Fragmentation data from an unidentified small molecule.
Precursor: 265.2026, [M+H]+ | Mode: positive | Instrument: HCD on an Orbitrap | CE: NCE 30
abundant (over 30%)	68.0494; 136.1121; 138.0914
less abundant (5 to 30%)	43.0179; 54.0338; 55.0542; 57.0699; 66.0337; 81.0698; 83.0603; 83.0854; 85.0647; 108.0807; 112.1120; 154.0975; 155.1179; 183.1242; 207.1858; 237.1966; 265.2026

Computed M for [M+H]+: 265.2026 - 1.0073 = 264.1953
Entry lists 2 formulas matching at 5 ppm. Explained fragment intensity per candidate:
C14H24N4O +1.2 ppm, 100%
C11H25FN4O2 -3.1 ppm, 20%
Given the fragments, C14H24N4O is the most plausible formula (+1.2 ppm; RDBE 5).
Peak-by-peak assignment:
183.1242 C8H15N4O+, loss of C6H10
154.0975 C7H12N3O+, loss of C7H13N
112.1120 C7H14N+, loss of C7H11N3O
83.0854 C6H11+, loss of C8H14N4O
81.0698 C6H9+, loss of C8H16N4O
68.0494 C4H6N+, loss of C10H19N3O
57.0699 C4H9+, loss of C10H16N4O; butyl cation
55.0542 C4H7+, loss of C10H18N4O
43.0179 C2H3O+, loss of C12H22N4
Structural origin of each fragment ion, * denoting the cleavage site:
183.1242 *NCc1cn(CC2(C)COC2)nn1
154.0975 *c1cn(CC2(C)COC2)nn1
112.1120 *CNC1CCCCC1
83.0854 *C1CCCCC1
Confirmed: CC1(Cn2cc(CNC3CCCCC3)nn2)COC1 (C14H24N4O).
